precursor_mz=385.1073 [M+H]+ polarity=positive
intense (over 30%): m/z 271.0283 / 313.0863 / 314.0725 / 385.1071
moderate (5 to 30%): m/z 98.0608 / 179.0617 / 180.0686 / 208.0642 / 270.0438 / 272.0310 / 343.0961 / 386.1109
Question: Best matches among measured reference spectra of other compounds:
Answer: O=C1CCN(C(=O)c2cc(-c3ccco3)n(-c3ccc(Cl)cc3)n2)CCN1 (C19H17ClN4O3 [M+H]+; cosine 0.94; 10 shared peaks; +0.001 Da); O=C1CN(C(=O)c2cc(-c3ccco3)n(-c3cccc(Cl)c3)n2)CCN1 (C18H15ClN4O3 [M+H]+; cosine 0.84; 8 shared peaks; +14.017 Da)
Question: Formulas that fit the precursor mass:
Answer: C16H26ClFO3S2 (+1.1 ppm), C19H17ClN4O3 (+2.9 ppm), C10H23Cl2FN4O6 (+5.6 ppm); 173 CHNOPSFCl formulas within 10 ppm
Question: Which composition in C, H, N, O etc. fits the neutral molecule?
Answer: C19H17ClN4O3
Question: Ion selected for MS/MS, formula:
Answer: C19H18ClN4O3+
Question: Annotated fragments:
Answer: 343.0961 C17H16ClN4O2+; 314.0725 C16H13ClN3O2+; 313.0863 C16H14ClN4O+; 271.0283 C14H8ClN2O2+; 270.0438 C14H9ClN3O+; 180.0686 C12H8N2+; 98.0608 C5H8NO+
Question: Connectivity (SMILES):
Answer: O=C1CCN(C(=O)c2cc(-c3ccco3)n(-c3cccc(Cl)c3)n2)CCN1
Question: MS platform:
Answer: Bruker timsTOF Pro 2
Question: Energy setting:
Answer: 20/40/60 eV combined
Question: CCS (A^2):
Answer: 187.8
